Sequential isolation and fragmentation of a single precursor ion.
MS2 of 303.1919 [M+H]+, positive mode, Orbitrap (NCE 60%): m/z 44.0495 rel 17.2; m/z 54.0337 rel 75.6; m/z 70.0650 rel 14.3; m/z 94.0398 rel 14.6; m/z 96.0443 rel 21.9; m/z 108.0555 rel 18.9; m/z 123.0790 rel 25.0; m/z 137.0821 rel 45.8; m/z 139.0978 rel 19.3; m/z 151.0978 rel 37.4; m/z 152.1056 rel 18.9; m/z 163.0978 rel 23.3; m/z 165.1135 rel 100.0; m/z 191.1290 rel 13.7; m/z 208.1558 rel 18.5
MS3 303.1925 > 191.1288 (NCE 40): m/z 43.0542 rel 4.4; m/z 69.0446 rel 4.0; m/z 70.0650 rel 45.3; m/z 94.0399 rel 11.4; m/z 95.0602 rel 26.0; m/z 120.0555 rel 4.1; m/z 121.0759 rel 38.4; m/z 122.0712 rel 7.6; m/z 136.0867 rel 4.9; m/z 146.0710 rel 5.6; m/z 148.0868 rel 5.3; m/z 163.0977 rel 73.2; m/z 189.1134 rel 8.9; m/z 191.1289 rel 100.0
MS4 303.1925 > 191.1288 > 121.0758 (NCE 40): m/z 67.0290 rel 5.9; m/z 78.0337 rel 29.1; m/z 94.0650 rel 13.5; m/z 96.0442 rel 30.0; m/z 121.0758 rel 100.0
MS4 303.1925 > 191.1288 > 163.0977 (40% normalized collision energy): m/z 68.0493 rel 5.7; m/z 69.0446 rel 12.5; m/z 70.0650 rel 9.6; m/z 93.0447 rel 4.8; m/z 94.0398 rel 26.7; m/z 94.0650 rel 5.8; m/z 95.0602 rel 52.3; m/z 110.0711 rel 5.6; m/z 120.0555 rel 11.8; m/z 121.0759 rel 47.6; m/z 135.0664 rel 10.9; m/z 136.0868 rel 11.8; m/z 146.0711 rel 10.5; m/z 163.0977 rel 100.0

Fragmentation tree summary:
C15H23N6O+ -(C5H8N2O)-> C10H15N4+ -(C3H6N2)-> C7H9N2+
C15H23N6O+ -(C5H8N2O)-> C10H15N4+ -(C2H4)-> C8H11N4+
FORMULA: C15H22N6O
SMILES: CCNc1nccc(N2CCN(Cc3cnoc3C)CC2)n1
